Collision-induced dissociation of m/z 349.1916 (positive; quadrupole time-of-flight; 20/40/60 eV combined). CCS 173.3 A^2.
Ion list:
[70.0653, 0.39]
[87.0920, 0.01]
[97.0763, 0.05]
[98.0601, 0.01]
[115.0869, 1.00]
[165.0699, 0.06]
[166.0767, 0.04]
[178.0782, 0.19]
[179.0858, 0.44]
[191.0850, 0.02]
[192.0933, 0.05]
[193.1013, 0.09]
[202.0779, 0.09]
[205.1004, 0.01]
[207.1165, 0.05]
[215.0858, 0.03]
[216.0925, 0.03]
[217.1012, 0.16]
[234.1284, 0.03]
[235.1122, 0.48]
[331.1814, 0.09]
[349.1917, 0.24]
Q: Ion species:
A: [M+H]+
Q: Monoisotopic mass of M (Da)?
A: 348.1838
Q: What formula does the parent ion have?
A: C22H25N2O2+
Q: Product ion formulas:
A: 235.1122 C17H15O+, 179.0858 C14H11+, 178.0782 C14H10+, 115.0869 C5H11N2O+, 70.0653 C4H8N+
Q: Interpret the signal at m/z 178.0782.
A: C14H10+
Q: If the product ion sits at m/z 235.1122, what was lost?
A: C5H10N2O
Q: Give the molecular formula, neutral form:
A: C22H24N2O2
Q: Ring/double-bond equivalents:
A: 12
Q: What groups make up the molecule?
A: amide; lactam; benzene ring
Q: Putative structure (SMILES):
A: O=C(CCCc1ccc2c(c1)-c1ccccc1C2)NC1CCCNC1=O
